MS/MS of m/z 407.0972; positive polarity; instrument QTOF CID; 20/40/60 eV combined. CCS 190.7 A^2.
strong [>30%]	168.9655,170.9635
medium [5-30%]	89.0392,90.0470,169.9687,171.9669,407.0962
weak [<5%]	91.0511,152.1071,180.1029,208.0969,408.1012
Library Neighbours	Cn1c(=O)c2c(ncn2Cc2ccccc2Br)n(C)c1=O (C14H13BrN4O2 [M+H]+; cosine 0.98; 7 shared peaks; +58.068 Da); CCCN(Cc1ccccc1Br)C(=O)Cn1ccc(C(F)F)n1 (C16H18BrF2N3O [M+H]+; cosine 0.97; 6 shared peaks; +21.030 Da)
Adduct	[M+H]+
Formula	C19H23BrN2O3
Fragments	168.9655 C7H6Br+, 90.0470 C7H6+, 89.0392 C7H5+
Groups	amide; imide; benzene ring; aryl bromide
Smiles	c1(Br)ccc(CN(C)C(=O)CN2C(=O)CC3(CCCCC3)C2=O)cc1
